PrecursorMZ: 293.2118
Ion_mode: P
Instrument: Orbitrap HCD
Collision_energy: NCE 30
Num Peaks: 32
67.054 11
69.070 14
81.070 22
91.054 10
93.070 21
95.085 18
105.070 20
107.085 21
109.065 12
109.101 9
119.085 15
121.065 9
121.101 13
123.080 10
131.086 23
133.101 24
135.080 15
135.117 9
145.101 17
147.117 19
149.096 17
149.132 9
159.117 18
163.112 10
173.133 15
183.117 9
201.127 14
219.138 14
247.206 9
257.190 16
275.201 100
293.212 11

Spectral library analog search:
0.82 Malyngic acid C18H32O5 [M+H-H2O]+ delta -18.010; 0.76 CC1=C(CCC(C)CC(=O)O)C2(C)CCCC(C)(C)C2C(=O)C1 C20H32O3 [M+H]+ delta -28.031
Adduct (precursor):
[M+H]+
Give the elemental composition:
C18H28O3
Formula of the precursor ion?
C18H29O3+
Can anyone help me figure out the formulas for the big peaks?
275.201 C18H27O2+, 133.101 C10H13+, 131.086 C10H11+, 107.085 C8H11+, 81.070 C6H9+
